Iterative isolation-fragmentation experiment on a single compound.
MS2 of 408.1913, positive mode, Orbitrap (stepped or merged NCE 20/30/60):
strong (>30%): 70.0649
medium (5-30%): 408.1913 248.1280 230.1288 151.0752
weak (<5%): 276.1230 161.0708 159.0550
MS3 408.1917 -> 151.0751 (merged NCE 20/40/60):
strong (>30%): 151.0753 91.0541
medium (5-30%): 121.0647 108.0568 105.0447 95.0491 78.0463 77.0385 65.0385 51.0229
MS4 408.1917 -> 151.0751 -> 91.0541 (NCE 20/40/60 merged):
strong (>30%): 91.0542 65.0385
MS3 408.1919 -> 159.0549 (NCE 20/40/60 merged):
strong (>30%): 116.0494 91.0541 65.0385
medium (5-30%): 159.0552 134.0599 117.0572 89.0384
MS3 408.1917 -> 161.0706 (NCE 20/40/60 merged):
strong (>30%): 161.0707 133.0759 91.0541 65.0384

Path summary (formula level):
C23H26N3O4+ -(C14H15N3O2)-> C9H11O2+ -(C2H4O2)-> C7H7+
C23H26N3O4+ -(C14H19NO3)-> C9H7N2O+
C23H26N3O4+ -(C14H17NO3)-> C9H9N2O+
Adduct: [M+H]+
Formula: C23H25N3O4
Name: 2-(3,5-DIMETHOXYPHENYL)-1-{2-[3-(4-METHYLPHENYL)-1,2,4-OXADIAZOL-5-YL]PYRROLIDIN-1-YL}ETHAN-1-ONE
Smiles: COc1cc(CC(=O)N2CCCC2c2nc(-c3ccc(C)cc3)no2)cc(OC)c1
